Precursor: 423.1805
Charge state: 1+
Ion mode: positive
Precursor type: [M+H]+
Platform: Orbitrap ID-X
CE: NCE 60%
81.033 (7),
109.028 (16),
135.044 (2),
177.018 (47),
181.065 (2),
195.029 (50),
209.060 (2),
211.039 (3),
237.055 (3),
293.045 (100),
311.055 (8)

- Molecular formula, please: C25H26O6
- What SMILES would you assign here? CC(C)=CCc1c(O)c(CC=C(C)C)c2occ(-c3ccc(O)cc3O)c(=O)c2c1O
- What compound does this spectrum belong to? 8-prenylluteone
- Which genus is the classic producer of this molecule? Erythrina
